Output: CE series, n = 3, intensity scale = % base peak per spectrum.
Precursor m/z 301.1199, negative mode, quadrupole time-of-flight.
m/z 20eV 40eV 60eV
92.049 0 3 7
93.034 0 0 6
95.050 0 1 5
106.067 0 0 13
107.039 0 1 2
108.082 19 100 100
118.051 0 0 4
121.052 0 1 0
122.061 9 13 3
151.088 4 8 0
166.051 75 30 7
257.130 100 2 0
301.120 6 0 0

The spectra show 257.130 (C15H17N2O2-) as the strongest signal at low energy, with 108.082 (C7H10N-) taking its place at high energy.
ADDUCT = [M-H]-
FRAGMENTS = 257.130 C15H17N2O2-; 166.051 C8H8NO3-; 122.061 C7H8NO-; 108.082 C7H10N-; 106.067 C7H8N-
FORMULA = C16H18N2O4
SMILES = CC(C)c1[nH]ccc1C(=O)N1CCc2occc2C1C(=O)O
